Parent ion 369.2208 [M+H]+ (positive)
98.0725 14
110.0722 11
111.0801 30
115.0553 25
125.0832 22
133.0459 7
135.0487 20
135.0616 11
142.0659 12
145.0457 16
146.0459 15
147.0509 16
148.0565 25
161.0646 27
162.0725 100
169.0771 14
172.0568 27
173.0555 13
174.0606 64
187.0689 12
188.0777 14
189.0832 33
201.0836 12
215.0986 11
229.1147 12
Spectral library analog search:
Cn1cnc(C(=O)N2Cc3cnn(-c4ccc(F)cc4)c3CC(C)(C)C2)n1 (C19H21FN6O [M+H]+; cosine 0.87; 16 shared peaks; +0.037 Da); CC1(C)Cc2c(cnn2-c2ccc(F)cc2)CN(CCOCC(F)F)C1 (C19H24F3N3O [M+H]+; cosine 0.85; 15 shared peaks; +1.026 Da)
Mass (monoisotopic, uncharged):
368.2125
Candidate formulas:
C19H30ClFN4 (-2.1 ppm), C14H33ClN6OS (+2.8 ppm), C20H25FN6 (+2.9 ppm); 45 CHNOPSFCl formulas within 10 ppm
Anyone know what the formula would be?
C20H25FN6
Molecular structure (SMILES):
CCc1nc(CN2Cc3cnn(-c4ccc(F)cc4)c3CC(C)(C)C2)n[nH]1
Which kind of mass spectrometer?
Bruker timsTOF Pro 2
Energy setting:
60 eV
Collision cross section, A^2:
192.0
